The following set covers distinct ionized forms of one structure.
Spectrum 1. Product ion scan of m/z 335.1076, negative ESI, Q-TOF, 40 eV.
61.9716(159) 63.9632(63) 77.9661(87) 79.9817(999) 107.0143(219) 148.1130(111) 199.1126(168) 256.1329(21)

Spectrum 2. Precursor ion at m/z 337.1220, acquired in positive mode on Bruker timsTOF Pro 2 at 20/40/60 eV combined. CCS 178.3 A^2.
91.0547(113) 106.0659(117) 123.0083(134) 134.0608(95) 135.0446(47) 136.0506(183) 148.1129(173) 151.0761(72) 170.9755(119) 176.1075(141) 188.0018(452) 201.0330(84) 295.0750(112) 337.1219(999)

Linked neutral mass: 336.1149 from 335.1076 as [M-H]-, 336.1147 from 337.1220 as [M+H]+
MolecularFormula: C16H20N2O4S
Can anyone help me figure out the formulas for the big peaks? from the [M+H]+ precursor, 188.0018 C6H6NO4S+, 176.1075 C11H14NO+, 170.9755 C6H3O4S+, 148.1129 C10H14N+, 106.0659 C7H8N+
Best-matching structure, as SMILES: Cc1oc(C(=O)N(C)c2cccc(C(C)C)c2)cc1S(N)(=O)=O
